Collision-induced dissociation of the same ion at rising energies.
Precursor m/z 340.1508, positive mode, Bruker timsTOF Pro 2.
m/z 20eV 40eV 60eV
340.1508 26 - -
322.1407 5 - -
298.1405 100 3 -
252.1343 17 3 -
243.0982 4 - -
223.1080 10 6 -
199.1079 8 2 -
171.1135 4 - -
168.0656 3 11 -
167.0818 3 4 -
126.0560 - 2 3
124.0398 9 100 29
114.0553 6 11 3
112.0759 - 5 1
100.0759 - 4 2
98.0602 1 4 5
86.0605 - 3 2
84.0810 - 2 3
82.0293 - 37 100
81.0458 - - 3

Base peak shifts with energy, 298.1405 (C13H20N3O5+) first, then 82.0293 (C4H4NO+) at the top of the ramp.
ADDUCT: [M+H]+
FRAGMENTS: 298.1405 C13H20N3O5+, 252.1343 C12H18N3O3+, 223.1080 C11H15N2O3+, 168.0656 C8H10NO3+, 124.0398 C6H6NO2+, 114.0553 C5H8NO2+, 82.0293 C4H4NO+
FORMULA: C15H21N3O6
SMILES: CC(=O)N(CC(=O)O)CC1CN(C(=O)c2c(C)noc2C)CCO1
NAME: 2-(N-{[4-(3,5-dimethyl-1,2-oxazole-4-carbonyl)morpholin-2-yl]methyl}acetamido)acetic acid
